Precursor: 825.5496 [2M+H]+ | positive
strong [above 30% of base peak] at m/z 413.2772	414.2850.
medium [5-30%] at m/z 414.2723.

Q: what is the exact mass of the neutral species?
412.2726
Assigned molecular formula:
C25H36N2O3
Instrument:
Bruker timsTOF Pro 2
CE:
20 eV
CCS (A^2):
270.8
